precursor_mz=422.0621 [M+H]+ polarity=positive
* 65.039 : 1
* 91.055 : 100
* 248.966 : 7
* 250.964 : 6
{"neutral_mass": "421.0538", "formula": "C20H16BrN5O", "diagnostic_ions": "91.055 = benzyl/tropylium", "smiles": "O=C(Nc1cnn(Cc2ccccc2)c1)c1cnn(-c2ccc(Br)cc2)c1", "instrument": "Bruker timsTOF Pro 2", "collision_energy": "40 eV", "ccs": "206.9"}
